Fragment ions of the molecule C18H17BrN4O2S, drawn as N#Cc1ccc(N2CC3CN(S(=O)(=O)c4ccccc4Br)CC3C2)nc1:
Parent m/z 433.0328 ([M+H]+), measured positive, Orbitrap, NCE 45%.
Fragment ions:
68.0493	656
82.0650	661
94.0650	846
95.0728	913
119.0854	560
132.0555	268
146.0712	358
171.0791	503
184.0870	881
196.0868	429
197.0946	789
433.0324	999
